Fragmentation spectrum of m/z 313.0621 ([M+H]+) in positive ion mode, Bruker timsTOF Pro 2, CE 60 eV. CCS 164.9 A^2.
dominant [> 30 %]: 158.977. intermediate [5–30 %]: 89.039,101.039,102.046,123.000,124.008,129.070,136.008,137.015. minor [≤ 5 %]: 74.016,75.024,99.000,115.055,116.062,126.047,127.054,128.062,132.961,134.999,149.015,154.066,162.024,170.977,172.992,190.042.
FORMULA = C13H14Cl2N4O
SMILES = CC(=O)NCc1cn(CCc2cc(Cl)ccc2Cl)nn1
